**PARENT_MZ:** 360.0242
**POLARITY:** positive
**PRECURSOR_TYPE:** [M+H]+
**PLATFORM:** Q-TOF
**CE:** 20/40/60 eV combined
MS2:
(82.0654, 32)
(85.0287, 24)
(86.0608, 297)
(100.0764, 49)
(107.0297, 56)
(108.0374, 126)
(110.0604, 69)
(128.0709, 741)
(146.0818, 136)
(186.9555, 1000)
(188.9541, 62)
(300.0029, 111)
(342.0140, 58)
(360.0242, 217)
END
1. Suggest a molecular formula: C14H15BrFNO4
2. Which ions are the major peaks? 186.9555 C7H5BrF+, 146.0818 C6H12NO3+, 128.0709 C6H10NO2+, 108.0374 C7H5F+, 86.0608 C4H8NO+
3. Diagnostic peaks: 100.0764 = methylene-morpholinium
4. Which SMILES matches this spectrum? c1(CC(=O)N2CCOC(CC(=O)O)C2)ccc(F)c(Br)c1
